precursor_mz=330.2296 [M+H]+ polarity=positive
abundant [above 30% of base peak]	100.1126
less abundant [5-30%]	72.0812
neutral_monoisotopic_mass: 329.2216
Write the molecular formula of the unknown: C18H27N5O
Major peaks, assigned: 100.1126 C6H14N+; 72.0812 C4H10N+
Neutral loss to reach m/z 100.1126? C12H14N4O
How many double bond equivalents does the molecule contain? 8
Proposed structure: CCN(CC)CCn1cc(NC(=O)NCc2ccc(C)cc2)cn1
MS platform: Bruker timsTOF Pro 2
Collision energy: 40 eV
Collision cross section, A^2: 191.7
